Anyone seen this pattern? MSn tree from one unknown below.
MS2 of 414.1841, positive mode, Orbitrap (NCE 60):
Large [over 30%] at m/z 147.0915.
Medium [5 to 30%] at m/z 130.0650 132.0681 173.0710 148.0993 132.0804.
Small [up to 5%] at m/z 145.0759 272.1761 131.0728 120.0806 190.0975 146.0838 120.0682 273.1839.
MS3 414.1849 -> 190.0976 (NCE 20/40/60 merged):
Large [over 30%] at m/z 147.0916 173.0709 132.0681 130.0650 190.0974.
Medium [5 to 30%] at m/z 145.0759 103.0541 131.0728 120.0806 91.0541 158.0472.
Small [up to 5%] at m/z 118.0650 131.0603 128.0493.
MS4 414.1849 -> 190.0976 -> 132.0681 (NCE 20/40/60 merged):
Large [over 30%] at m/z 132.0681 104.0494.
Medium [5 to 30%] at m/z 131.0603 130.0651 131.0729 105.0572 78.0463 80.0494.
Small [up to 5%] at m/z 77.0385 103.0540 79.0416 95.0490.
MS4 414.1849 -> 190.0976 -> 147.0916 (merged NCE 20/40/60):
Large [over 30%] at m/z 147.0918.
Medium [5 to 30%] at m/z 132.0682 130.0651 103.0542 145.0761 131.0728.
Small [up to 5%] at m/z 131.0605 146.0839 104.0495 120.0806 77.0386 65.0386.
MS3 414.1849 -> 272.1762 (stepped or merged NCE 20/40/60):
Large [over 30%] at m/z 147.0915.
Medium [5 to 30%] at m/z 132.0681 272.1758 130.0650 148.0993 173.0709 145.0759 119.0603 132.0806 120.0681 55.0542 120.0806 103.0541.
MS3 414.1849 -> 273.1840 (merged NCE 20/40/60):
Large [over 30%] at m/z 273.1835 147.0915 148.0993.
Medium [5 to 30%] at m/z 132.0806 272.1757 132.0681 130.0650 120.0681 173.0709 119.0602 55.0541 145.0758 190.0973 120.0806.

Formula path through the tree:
C22H28N3O3S+ -(C12H16O2S)-> C10H12N3O+ -(C2H4NO)-> C8H8N2+
C22H28N3O3S+ -(C12H16O2S)-> C10H12N3O+ -(CHNO)-> C9H11N2+
C22H28N3O3S+ -(C6H6O2S)-> C16H22N3O+
Adduct	[M+H]+
Formula	C22H27N3O3S
Smiles	O=C(Nc1ccc2c(c1)CCCN2S(=O)(=O)c1ccccc1)NC1CCCCC1
